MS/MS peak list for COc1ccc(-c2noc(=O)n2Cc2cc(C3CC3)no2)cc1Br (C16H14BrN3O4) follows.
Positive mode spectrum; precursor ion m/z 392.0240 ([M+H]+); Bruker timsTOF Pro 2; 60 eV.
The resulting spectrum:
BIG PEAKS [above 30% of base peak]	91.055 [C7H7+] 122.061 [C7H8NO+] 182.956 210.950 [C7H4BrN2O+]
MID-SIZE PEAKS [5-30%]	77.039 [C6H5+] 80.050 [C5H6N+] 93.058 [C6H7N+] 94.065 [C6H8N+] 103.030 104.050 [C7H6N+] 131.061 132.033 154.950 [C6H4Br+] 155.945 169.936
Ion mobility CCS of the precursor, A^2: 189.3
